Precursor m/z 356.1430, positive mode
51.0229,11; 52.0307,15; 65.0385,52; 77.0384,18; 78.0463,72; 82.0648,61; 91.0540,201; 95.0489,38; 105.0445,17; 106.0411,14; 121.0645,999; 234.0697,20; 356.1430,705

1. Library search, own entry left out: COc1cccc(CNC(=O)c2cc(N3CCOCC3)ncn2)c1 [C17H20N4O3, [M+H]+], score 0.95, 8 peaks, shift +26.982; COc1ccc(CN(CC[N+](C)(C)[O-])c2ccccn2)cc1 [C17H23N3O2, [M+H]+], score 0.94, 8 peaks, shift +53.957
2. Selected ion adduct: [M+H]+
3. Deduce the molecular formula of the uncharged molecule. C19H21N3O2S
4. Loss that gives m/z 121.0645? C11H13N3OS
5. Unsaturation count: 11
6. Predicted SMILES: COc1cccc(CN2CCC(c3nnc(-c4ccsc4)o3)CC2)c1
7. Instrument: Orbitrap ID-X, MSn scans merged into one pseudo-MS2
8. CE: merged NCE 20/40/45/60
